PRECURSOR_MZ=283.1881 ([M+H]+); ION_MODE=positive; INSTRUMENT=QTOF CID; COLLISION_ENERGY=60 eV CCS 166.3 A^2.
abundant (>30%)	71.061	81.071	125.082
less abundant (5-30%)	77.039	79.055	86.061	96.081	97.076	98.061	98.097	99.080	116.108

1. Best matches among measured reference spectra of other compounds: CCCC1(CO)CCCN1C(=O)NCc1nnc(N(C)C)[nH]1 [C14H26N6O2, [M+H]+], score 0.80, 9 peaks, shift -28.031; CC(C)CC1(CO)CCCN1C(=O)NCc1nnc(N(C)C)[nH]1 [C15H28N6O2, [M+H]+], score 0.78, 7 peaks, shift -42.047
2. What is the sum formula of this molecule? C12H22N6O2
3. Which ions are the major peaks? 125.082 C5H9N4+, 96.081 C6H10N+, 86.061 C4H8NO+, 81.071 C6H9+, 71.061 C3H7N2+
4. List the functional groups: alcohol; urea; pyrrolidine
5. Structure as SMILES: CN(C)c1nnc(CNC(=O)N2CCCC2(C)CO)[nH]1
6. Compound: N-{[5-(dimethylamino)-4H-1,2,4-triazol-3-yl]methyl}-2-(hydroxymethyl)-2-methylpyrrolidine-1-carboxamide
